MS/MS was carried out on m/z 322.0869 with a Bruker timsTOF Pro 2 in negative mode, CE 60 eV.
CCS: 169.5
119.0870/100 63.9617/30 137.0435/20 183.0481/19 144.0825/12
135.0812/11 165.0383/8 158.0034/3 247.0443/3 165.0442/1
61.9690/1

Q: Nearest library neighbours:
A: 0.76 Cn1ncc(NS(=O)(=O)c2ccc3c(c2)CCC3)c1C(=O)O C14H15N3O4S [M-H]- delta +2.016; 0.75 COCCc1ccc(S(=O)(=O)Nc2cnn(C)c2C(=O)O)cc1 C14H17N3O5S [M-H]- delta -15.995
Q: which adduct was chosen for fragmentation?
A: [M-H]-
Q: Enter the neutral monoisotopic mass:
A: 323.0940
Q: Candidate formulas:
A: C14H17N3O4S (+0.6 ppm), C15H18NO5P (+5.9 ppm), C8H19F2N3O6S (-6.5 ppm), C10H13N9O2S (+8.9 ppm); 65 CHNOPSFCl formulas within 10 ppm
Q: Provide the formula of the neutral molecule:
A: C14H17N3O4S
Q: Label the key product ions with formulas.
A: 183.0481 C9H11O2S-, 165.0383 C9H9OS-, 158.0034 C4H4N3O2S-, 137.0435 C8H9S-, 119.0870 C9H11-, 63.9617 O2S-
Q: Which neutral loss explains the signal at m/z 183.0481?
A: C5H5N3O2
Q: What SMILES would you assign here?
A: Cc1cc(C)c(S(=O)(=O)Nc2cnn(C)c2C(=O)O)c(C)c1
